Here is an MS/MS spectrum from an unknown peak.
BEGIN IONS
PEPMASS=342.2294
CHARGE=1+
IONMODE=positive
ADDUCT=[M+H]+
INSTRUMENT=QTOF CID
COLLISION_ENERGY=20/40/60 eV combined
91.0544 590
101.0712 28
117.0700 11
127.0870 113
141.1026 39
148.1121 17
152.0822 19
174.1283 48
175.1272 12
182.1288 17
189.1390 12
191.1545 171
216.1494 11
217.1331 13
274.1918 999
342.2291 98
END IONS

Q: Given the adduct [M+H]+, what is the neutral mass? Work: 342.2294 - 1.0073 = 341.2221 Da.
Only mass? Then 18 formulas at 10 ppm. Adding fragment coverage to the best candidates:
C19H27N5O +1.7 ppm, 99%
C16H28FN5O2 -1.7 ppm, 51%
C17H32N3O2P -3.2 ppm, 51%
Formula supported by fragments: C19H27N5O, +1.7 ppm, RDBE 9.
Here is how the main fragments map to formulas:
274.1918 C16H24N3O+, loss of C3H4N2
191.1545 C12H19N2+, loss of C7H9N3O
174.1283 C12H16N+, loss of C7H12N4O
127.0870 C6H11N2O+, loss of C13H17N3
91.0544 C7H7+, loss of C12H21N5O; benzyl/tropylium
The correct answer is (2R)-4-benzyl-N-[1-(1H-imidazol-1-yl)propan-2-yl]-2-methylpiperazine-1-carboxamide, C19H27N5O, SMILES CC(Cn1ccnc1)NC(=O)N1CCN(Cc2ccccc2)CC1C.
